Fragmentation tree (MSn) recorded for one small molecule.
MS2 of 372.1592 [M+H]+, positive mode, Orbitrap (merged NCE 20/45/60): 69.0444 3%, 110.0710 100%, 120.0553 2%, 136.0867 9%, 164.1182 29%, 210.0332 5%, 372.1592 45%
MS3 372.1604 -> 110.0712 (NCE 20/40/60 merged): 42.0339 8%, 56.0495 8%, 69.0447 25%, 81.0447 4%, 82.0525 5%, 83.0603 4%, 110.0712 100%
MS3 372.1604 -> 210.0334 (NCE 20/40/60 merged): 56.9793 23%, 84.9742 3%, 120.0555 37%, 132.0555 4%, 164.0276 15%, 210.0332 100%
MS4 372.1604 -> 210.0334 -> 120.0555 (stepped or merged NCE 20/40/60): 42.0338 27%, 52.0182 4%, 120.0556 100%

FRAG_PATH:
C17H22N7OS+ -(C12H14N4OS)-> C5H8N3+
Question: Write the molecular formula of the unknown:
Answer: C17H21N7OS
Question: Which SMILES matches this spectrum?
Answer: Cn1cc(-c2nc(C(=O)NC3CCN(c4nccn4C)CC3)cs2)cn1
